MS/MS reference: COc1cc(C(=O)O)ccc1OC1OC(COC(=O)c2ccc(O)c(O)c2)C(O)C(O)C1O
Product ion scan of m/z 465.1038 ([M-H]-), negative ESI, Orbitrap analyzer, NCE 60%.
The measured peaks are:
tall (> 30 %): 108.022,109.029,152.011,153.019. medium (5–30 %): 71.014,123.045,167.035.
